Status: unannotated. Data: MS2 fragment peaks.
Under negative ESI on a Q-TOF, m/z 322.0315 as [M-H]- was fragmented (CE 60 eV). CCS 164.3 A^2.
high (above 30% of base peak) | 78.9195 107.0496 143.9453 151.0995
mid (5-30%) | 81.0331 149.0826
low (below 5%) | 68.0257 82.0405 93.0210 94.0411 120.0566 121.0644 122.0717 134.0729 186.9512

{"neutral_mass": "323.0382", "precursor_ion": "C12H13BrN5O-", "formula": "C12H14BrN5O", "groups": "amide; piperidine; aryl bromide", "smiles": "O=C(c1cc(Br)c[nH]1)N1CCCCC1c1nc[nH]n1"}
